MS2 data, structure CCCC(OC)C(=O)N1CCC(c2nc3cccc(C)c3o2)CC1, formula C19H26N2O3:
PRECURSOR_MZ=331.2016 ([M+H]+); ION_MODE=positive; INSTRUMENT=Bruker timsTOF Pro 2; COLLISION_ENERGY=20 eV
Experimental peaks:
```
87.081   12 "C5H11O+"
217.134   40 "C13H17N2O+"
243.114   16 "C14H15N2O2+"
271.181   49 "C17H23N2O+"
299.176   22 "C18H23N2O2+"
313.192   2 "C19H25N2O2+"
331.202   100 "C19H27N2O3+"
```
